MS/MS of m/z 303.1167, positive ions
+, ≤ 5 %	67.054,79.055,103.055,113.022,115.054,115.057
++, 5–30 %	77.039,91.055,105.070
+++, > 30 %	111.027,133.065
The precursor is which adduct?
[M+H]+
Identify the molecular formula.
C16H18N2O2S
Which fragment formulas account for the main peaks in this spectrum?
133.065 C9H9O+, 115.054 C9H7+, 111.027 C6H7S+, 105.070 C8H9+, 103.055 C8H7+, 91.055 C7H7+, 79.055 C6H7+, 77.039 C6H5+
Peaks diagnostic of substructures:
91.055 = benzyl/tropylium; 77.039 = phenyl
Which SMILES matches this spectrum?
c12ccccc1C(NC(=O)NC(C)c1cccs1)C(O)C2
Instrument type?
Bruker timsTOF Pro 2
Collision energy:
40 eV
CCS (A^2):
164.3
